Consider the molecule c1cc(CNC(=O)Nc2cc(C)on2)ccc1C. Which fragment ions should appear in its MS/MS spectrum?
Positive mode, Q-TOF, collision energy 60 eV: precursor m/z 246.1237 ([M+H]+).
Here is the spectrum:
77.0389: 100% "C6H5+"
79.0542: 67% "C6H7+"
91.0538: 6% "C7H7+"
103.0547: 39% "C8H7+"
105.0699: 78% "C8H9+"
115.0538: 10%
143.0709: 3%
144.0797: 3%
